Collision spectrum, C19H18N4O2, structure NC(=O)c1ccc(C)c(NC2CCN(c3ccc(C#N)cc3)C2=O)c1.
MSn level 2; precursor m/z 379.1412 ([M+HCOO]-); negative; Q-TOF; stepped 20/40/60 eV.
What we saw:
117.046 = 189 <C7H5N2->
159.057 = 51 <C9H7N2O->
173.072 = 20 <C10H9N2O->
175.088 = 505 <C10H11N2O->
185.074 = 35 <C11H9N2O->
188.060 = 243 <C10H8N2O2->
203.083 = 136 <C11H11N2O2->
215.083 = 65 <C12H11N2O2->
305.139 = 38 <C18H17N4O->
333.136 = 999 <C19H17N4O2->
